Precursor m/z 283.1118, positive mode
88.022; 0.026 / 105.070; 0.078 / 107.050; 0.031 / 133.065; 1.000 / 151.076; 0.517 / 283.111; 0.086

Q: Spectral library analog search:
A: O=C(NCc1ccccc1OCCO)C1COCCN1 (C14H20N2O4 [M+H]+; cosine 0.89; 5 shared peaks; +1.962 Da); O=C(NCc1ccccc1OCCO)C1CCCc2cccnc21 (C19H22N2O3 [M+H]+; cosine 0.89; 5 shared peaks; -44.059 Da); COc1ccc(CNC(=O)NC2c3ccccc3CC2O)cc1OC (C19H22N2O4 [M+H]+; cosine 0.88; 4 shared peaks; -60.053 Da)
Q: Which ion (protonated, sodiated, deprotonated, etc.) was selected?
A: [M+H]+
Q: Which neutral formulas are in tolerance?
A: C13H18N2O3S (+2.5 ppm), C7H19N6O2PS (+6.2 ppm), C11H15FN6S (-6.3 ppm); 30 CHNOPSFCl formulas within 10 ppm
Q: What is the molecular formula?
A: C13H18N2O3S
Q: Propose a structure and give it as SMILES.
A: O=C(NCc1ccccc1OCCO)C1CSCN1
Q: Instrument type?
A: Bruker timsTOF Pro 2
Q: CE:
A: 20 eV
Q: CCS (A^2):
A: 161.9
